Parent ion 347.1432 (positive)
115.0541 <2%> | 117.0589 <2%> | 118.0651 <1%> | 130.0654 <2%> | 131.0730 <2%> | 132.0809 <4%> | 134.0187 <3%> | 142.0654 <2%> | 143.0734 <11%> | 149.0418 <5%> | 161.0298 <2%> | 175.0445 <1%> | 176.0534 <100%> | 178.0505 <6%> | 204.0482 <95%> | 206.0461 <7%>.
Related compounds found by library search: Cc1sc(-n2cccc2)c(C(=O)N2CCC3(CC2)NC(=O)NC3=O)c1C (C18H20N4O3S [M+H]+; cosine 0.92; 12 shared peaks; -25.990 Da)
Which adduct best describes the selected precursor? [M+H]+
Which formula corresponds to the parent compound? C18H22N2O3S
For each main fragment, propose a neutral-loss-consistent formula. 204.0482 C11H10NOS+; 176.0534 C10H10NS+
Structure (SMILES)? COC(=O)C1CCN(C(=O)c2c(-n3cccc3)sc(C)c2C)CC1
Which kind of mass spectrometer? Bruker timsTOF Pro 2
Which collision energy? 40 eV
Collision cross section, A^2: 178.6
